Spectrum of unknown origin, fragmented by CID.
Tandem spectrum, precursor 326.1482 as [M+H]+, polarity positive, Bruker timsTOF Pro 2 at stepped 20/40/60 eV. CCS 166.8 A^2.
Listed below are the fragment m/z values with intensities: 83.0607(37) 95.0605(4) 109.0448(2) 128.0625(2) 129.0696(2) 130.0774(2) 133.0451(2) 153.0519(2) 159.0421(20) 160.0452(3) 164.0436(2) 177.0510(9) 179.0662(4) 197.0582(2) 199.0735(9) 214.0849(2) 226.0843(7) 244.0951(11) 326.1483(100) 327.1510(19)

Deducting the [M+H]+ adduct from the precursor gives 326.1482 - 1.0073 = 325.1409 Da.
Mass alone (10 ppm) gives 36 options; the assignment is C16H18F3N3O, error +2.2 ppm, RDBE 8.
What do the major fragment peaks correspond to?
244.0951 C12H13F3NO+, loss of C4H6N2
226.0843 C12H11F3N+, loss of C4H8N2O
199.0735 C11H10F3+, loss of C5H9N3O
179.0662 C11H9F2+, loss of C5H10FN3O
177.0510 C11H7F2+, loss of C5H12FN3O
159.0421 C8H6F3+, loss of C8H13N3O
95.0605 C5H7N2+, loss of C11H12F3NO
83.0607 C4H7N2+, loss of C12H12F3NO
Fragment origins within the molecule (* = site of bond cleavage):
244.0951 *CN1CC(O)CC1c1cccc(C(F)(F)F)c1
226.0843 *CN1CC(*)CC1c1cccc(C(F)(F)F)c1
159.0421 *C(*)c1cccc(C(F)(F)F)c1
95.0605 *Cc1cncn1C
The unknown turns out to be 1-[(1-methyl-1H-imidazol-5-yl)methyl]-5-[3-(trifluoromethyl)phenyl]pyrrolidin-3-ol; its formula is C16H18F3N3O and its SMILES is Cn1cncc1CN1CC(O)CC1c1cccc(C(F)(F)F)c1.
